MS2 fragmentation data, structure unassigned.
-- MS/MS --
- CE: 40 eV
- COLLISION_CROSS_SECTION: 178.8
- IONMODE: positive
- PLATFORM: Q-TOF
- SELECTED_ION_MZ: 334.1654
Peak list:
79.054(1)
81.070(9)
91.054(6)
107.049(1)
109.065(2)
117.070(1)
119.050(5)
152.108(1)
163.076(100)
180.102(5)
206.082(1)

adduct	[M+H]+
formula	C18H23NO5
groups	carboxylic acid; amide; benzene ring
smiles	O1CCOc2ccc(CCNC(=O)C3CCCC(C(=O)O)C3)cc21
